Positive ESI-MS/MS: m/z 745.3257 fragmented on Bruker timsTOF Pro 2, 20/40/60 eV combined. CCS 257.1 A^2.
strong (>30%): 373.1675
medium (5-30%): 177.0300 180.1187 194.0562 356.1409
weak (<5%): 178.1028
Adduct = [2M+H]+
Formula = C19H21FN4O3
Fragments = 373.1675 C19H22FN4O3+; 356.1409 C19H19FN3O3+; 194.0562 C8H8N3O3+
Smiles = C(=O)(Nc1cnc(OC)c(C(N)=O)c1)N1CCCC1Cc1cccc(F)c1
Name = 5-({2-[(3-fluorophenyl)methyl]pyrrolidine-1-carbonyl}amino)-2-methoxypyridine-3-carboxamide
